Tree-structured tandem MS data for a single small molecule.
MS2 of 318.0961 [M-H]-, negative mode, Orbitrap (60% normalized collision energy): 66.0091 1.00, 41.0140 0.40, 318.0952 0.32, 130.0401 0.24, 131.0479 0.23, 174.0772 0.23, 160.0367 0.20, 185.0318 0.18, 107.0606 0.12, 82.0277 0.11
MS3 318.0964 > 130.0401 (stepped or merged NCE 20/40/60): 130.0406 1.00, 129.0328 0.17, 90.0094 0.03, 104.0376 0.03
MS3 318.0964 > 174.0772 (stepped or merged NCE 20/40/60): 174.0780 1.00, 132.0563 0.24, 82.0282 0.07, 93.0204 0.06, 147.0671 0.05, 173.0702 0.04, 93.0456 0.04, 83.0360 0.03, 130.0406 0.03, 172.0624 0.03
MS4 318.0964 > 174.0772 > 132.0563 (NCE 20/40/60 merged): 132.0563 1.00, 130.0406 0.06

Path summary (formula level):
C15H11F3N5- -(C8H7F3N2)-> C7H4N3-
C15H11F3N5- -(C7H3F3)-> C8H8N5- -(CH2N2)-> C7H6N3-
Based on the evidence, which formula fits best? C15H12F3N5. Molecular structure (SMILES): FC(F)(F)c1cccc(Nc2c3c(nc4ncnn24)CCC3)c1.
